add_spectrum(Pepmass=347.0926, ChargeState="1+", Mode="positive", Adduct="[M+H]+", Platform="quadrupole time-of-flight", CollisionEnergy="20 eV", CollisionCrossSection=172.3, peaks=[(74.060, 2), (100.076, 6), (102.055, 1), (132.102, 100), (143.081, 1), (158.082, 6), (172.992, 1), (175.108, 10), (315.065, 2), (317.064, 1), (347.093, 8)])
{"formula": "C15H20Cl2N2O3", "smiles": "c1ccc(Cl)c(Cl)c1C(C)NC(=O)N1CCOC(COC)C1"}
